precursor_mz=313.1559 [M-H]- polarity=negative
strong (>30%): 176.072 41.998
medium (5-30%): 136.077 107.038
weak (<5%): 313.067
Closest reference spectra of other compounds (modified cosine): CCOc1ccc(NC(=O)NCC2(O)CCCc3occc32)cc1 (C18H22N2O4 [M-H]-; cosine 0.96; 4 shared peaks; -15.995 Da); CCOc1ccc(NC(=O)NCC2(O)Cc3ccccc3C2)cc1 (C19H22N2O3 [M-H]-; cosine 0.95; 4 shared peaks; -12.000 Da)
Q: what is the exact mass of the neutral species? 314.1630
Formula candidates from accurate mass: C18H22N2O3 (+0.4 ppm), C8H20F2N8O3 (+1.7 ppm), C14H26F3O2P (+2.9 ppm), C13H23ClN6O (+3.1 ppm), C13H22F4N2O2 (+4.6 ppm); 18 CHNOPSFCl formulas within 5 ppm
What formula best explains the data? C18H22N2O3
Can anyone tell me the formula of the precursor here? C18H21N2O3-
Inferred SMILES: c1cccc(C(C)(O)CNC(=O)Nc2ccc(OCC)cc2)c1
Which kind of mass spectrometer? Orbitrap ID-X
Energy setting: NCE 20%
